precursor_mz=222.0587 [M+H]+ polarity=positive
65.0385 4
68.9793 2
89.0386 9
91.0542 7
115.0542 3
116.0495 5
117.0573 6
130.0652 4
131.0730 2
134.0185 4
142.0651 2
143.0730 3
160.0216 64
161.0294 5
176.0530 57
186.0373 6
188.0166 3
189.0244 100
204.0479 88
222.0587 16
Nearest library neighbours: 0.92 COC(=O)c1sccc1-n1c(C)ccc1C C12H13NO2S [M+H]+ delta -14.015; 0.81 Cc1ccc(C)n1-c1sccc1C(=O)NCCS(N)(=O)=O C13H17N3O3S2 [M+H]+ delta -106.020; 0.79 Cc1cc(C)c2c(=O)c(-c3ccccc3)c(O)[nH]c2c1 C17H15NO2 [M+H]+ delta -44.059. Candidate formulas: C9H5F2N5 (+0.6 ppm), C11H11NO2S (+1.7 ppm), C8H12FNO3S (-3.5 ppm); 5 CHNOPSFCl formulas within 5 ppm. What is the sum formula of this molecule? C11H11NO2S. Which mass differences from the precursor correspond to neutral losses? H2O (water) to 204.0479, H4O2 (two waters) to 186.0373, CH2O2 (formic acid (or H2O + CO)) to 176.0530. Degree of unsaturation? 7. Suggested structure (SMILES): Cc1ccc(C)n1-c1ccsc1C(=O)O. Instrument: Orbitrap ID-X, MSn scans merged into one pseudo-MS2. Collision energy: NCE 20/30/40/60 merged.
